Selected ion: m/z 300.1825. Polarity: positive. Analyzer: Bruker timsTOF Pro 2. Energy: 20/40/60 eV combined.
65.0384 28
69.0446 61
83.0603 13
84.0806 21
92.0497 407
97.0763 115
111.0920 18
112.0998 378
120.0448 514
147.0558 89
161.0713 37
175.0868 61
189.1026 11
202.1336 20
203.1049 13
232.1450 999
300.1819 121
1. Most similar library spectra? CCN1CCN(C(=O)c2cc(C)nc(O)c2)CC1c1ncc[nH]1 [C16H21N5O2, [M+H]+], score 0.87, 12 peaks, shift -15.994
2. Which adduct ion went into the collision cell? [M+H]+
3. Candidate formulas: C16H21N5O (+2.0 ppm), C14H26N3O2P (-3.5 ppm), C10H26ClN5O3 (+9.4 ppm), C9H26N5O4P (+10.0 ppm); 17 CHNOPSFCl formulas within 10 ppm
4. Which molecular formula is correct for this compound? C16H21N5O
5. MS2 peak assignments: 232.1450 C13H18N3O+; 120.0448 C7H6NO+; 112.0998 C6H12N2+; 97.0763 C5H9N2+; 92.0497 C6H6N+
6. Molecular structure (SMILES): C1C(c2ncc[nH]2)N(CC)CCN1C(=O)c1ccc(C)nc1
7. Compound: 1-ethyl-2-(1H-imidazol-2-yl)-4-(6-methylpyridine-3-carbonyl)piperazine
